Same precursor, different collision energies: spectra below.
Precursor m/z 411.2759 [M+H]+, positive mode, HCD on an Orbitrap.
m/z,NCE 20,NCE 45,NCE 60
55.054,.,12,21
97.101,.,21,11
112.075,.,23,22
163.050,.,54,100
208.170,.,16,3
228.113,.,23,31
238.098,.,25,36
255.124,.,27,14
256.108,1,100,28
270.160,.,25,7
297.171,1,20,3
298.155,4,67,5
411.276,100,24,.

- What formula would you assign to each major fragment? 298.155 C17H20N3O2+; 297.171 C17H21N4O+; 270.160 C16H20N3O+; 256.108 C14H14N3O2+; 255.124 C14H15N4O+; 238.098 C14H12N3O+; 228.113 C13H14N3O+; 208.170 C13H22NO+
- Elemental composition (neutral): C24H34N4O2
- Structural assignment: CCCOc1nc2ccccc2nc1N1CCCC(C(=O)NC2CCCCC2C)C1
